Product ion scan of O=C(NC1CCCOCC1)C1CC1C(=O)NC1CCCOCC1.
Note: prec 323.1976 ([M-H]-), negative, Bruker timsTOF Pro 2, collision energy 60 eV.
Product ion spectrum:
mz,intensity,formula
82.0303,3,C4H4NO-
83.0504,17,C5H7O-
84.0461,100,C4H6NO-
97.0665,12,C6H9O-
109.0172,20,C5H3NO2-
110.0254,25,C5H4NO2-
110.0614,40,C6H8NO-
124.0760,15,C7H10NO-
CCS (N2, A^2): 183.0
